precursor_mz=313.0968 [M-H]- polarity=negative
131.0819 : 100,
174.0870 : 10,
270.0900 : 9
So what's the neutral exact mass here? 314.1049. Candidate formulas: C11H20ClFN2O5 (-1.3 ppm), C12H18N4O4S (-2.5 ppm), C16H10N8 (+3.9 ppm); 27 CHNOPSFCl formulas within 5 ppm. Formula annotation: C12H18N4O4S. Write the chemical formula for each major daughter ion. 270.0900 C11H16N3O3S-; 174.0870 C6H12N3O3-; 131.0819 C5H11N2O2-. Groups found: carboxylic acid, amide, urea, thiazole. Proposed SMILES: Cc1nc(CC(=O)NC(CCCNC(N)=O)C(=O)O)cs1. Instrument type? Orbitrap ID-X, MSn scans merged into one pseudo-MS2. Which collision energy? stepped or merged NCE 20/30/40/60.
